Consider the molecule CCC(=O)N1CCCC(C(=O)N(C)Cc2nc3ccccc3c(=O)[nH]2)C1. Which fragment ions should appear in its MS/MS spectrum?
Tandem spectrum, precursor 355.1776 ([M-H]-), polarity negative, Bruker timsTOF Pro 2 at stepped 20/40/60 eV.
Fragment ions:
188.0832(1.000)
355.1781(0.729)
145.0413(0.135)
158.0486(0.050)
159.0568(0.028)
Ion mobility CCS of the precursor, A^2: 185.3
